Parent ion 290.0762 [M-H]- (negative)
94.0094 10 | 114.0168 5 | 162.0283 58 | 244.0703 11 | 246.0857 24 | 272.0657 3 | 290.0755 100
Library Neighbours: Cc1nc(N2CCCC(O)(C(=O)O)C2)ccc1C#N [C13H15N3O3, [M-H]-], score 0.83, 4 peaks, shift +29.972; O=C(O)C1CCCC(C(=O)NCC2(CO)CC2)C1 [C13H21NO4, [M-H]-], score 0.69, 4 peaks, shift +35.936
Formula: C11H12F3N3O3
Precursor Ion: C11H11F3N3O3-
Fragments: 246.0857 C10H11F3N3O-, 244.0703 C10H9F3N3O-, 162.0283 C5H3F3N3-
Groups: carboxylic acid, alcohol, piperidine, trifluoromethyl
Smiles: OC(=O)C1(O)CCCN(c2ccc(C(F)(F)F)nn2)C1
Instrument: Bruker timsTOF Pro 2
Collision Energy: 20/40/60 eV combined
Ccs: 161.0
